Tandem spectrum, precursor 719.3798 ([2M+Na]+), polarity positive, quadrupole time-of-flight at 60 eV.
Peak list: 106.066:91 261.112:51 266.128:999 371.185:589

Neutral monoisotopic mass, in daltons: 348.1950
Molecular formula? C21H24N4O
Q: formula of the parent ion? C42H48N8NaO2+
Tentative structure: O=C(CCC1CCC1)Nc1nc2ccccc2n1CCc1ccccn1
